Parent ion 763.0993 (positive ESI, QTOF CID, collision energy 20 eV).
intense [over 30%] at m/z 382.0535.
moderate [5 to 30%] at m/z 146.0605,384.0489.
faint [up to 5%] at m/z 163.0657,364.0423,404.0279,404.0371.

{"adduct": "[2M+H]+", "neutral_mass": "381.0453", "precursor_ion": "C30H31N6O10S4+", "fragments": "146.0605 C9H8NO+", "formula": "C15H15N3O5S2", "rdbe": "10", "groups": "carboxylic acid; amide; aniline nitrogen; sulfonamide; benzene ring; thiazole", "smiles": "CC(=O)Nc1nc(C)c(S(=O)(=O)N2CCc3cccc(C(=O)O)c32)s1", "name": "1-[(2-acetamido-4-methyl-1,3-thiazol-5-yl)sulfonyl]-2,3-dihydro-1H-indole-7-carboxylic acid"}
